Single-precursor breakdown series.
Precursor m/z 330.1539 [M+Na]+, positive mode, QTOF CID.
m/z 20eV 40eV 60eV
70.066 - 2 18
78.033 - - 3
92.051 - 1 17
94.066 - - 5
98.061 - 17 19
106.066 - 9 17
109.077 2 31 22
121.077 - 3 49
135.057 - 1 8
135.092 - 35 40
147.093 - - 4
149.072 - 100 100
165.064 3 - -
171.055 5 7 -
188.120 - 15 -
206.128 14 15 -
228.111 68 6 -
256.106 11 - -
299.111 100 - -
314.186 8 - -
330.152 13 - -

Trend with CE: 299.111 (C13H16N4NaO3+) dominant early, 149.072 (C8H9N2O+) dominant late.
{"fragments": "299.111 C13H16N4NaO3+; 256.106 C12H15N3NaO2+; 228.111 C11H15N3NaO+; 206.128 C11H16N3O+; 188.120 C11H14N3+; 149.072 C8H9N2O+; 121.077 C7H9N2+; 109.077 C6H9N2+", "formula": "C14H21N5O3", "smiles": "CNC(=O)NC(=O)C(C)N(C)CC(=O)Nc1cccc(C)n1"}
